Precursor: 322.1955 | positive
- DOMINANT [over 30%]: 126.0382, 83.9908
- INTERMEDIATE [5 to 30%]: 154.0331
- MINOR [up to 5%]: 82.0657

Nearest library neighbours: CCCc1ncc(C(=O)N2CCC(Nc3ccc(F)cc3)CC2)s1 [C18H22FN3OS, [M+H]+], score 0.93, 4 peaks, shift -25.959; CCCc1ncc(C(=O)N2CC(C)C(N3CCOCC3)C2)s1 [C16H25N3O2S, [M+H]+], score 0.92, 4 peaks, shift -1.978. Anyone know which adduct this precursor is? [M+H]+. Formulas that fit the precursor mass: C17H27N3OS (+2.3 ppm), C16H29ClFNO2 (+3.5 ppm), C14H31N3OS2 (-8.2 ppm); 19 CHNOPSFCl formulas within 10 ppm. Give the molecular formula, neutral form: C17H27N3OS. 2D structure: CC(C)c1ncc(C(=O)N2CCCN(C3CCCC3)CC2)s1. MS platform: Bruker timsTOF Pro 2. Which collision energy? 60 eV. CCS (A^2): 180.5.
